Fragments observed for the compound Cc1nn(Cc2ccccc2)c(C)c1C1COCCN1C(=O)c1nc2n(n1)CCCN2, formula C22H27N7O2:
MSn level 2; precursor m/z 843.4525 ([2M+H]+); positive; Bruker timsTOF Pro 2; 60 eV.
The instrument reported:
m/z=150.077 intensity=3 | m/z=151.062 intensity=9 | m/z=187.122 intensity=6 | m/z=194.104 intensity=100 | m/z=195.099 intensity=3 | m/z=236.114 intensity=97
CCS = 279.0
